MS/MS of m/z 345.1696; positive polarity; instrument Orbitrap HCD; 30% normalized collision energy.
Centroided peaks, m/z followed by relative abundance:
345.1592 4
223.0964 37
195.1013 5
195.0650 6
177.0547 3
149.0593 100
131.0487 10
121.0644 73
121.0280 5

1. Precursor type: [M+H]+
2. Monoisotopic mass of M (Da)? 344.1624
3. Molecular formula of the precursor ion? C20H25O5+
4. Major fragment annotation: 223.0964 C12H15O4+, 195.1013 C11H15O3+, 195.0650 C10H11O4+, 177.0547 C10H9O3+, 149.0593 C9H9O2+, 131.0487 C9H7O+, 121.0644 C8H9O+, 121.0280 C7H5O2+
5. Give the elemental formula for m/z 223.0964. C12H15O4+
6. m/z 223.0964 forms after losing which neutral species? C8H10O
7. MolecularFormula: C20H24O5
8. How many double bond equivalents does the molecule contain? 9
9. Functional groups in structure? ketone, methoxy, benzene ring
10. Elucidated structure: CCOc1cc(C(=O)c2ccccc2OCC)c(OCC)cc1OC
11. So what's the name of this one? (2,5-diethoxy-4-methoxyphenyl)(2-ethoxyphenyl)methanone
